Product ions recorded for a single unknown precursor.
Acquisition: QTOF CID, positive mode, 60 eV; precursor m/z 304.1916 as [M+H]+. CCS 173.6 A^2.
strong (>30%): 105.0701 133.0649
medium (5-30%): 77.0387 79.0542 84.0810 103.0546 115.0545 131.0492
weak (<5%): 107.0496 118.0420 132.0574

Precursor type [M+H]+; M(neutral) = 304.1916 - 1.0073 = 303.1843 Da.
12 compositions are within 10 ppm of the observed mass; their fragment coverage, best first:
C18H25NO3 +2.9 ppm, 100%
C16H22FN5 -5.3 ppm, 61%
C12H26N5O2P +6.3 ppm, 50%
C11H22FN7O2 +8.0 ppm, 50%
C13H23F2N5O -9.0 ppm, 50%
Fragment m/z 118.0420 (C8H6O+) is derivable from C18H25NO3 only; C16H22FN5 lacks the atoms for it.
The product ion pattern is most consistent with C18H25NO3 (mass error +2.9 ppm, RDBE 7).
Working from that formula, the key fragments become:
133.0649 C9H9O+, loss of C9H17NO2
115.0545 C9H7+, loss of C9H19NO3
105.0701 C8H9+, loss of C10H17NO3
103.0546 C8H7+, loss of C10H19NO3
84.0810 C5H10N+, loss of C13H16O3; tetrahydropyridinium (piperidine type)
79.0542 C6H7+, loss of C12H19NO3
77.0387 C6H5+, loss of C12H21NO3; phenyl
Fragment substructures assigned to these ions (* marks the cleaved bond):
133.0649 *C1CCc2cccc(O)c21
115.0545 *c1cccc2c1C(*)CC2
84.0810 *C1CCN(*)CC1
It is 3-[4-(propan-2-yloxy)piperidine-1-carbonyl]-2,3-dihydro-1H-inden-4-ol, C18H25NO3; SMILES string CC(C)OC1CCN(C(=O)C2CCc3cccc(O)c32)CC1.
No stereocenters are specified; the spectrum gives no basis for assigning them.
